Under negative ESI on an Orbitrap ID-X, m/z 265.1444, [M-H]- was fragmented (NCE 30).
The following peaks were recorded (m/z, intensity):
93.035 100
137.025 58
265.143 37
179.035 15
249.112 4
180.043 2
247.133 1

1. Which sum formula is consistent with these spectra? C15H22O4
2. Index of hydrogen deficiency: 5
3. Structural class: Sesquiterpenoids
4. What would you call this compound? S-Sydonic acid
5. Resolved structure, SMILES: CC(C)CCCC(C)(O)c1ccc(C(=O)O)cc1O
